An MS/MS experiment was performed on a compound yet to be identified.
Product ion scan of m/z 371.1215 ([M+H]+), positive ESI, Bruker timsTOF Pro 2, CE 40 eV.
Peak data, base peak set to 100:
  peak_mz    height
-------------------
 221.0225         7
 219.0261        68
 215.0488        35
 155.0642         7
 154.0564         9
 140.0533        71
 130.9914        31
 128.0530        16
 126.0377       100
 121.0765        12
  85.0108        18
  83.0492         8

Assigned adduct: [M+H]+. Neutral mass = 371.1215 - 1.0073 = 370.1142 Da.
10 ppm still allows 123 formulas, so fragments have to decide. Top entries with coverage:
C12H23FN4O4S2 -0.7 ppm, 100%
C15H19F5N2OS +1.1 ppm, 98%
C10H17F3N8O2S -1.4 ppm, 98%
C13H27N2O4PS2 -2.1 ppm, 100%
C15H22N4O3S2 +2.4 ppm, 98%
Result: C15H22N4O3S2 (+2.4 ppm, RDBE 7). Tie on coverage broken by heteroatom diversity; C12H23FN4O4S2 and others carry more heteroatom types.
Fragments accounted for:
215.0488 C8H11N2O3S+, loss of C7H12N2S
155.0642 C7H11N2S+, loss of C8H12N2O3S
154.0564 C7H10N2S+, loss of C8H13N2O3S
140.0533 C7H10NS+, loss of C8H13N3O3S
130.9914 C3H3N2O2S+, loss of C12H20N2OS
128.0530 C6H10NS+, loss of C9H13N3O3S
126.0377 C6H8NS+, loss of C9H15N3O3S
121.0765 C7H9N2+, loss of C8H14N2O3S2
83.0492 C5H7O+, loss of C10H16N4O2S2
Suggested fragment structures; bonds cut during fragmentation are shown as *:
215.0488 *S(=O)(=O)c1cnn(C2CCOCC2)c1
155.0642 *NCCc1csc(CC)n1
154.0564 *NCCc1csc(CC)n1
140.0533 *CCc1csc(CC)n1
Confirmed: CCc1nc(CCNS(=O)(=O)c2cnn(C3CCOCC3)c2)cs1 (C15H22N4O3S2).
